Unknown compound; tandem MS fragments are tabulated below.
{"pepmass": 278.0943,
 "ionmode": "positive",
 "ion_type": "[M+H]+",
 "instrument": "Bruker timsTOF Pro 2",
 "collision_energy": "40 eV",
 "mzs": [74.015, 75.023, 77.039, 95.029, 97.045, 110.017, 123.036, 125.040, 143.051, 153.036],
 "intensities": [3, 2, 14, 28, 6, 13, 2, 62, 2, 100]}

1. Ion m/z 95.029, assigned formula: C6H4F+
2. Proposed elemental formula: C13H12FN3O3
3. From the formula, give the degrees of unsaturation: 9
4. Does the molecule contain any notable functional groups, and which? amide, methoxy, benzene ring, pyrimidine, aryl fluoride
5. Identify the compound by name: 4-fluoro-3-methoxy-N-(6-methyl-2-oxo-1,2-dihydropyrimidin-4-yl)benzamide
6. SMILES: COc1cc(C(=O)Nc2cc(C)[nH]c(=O)n2)ccc1F
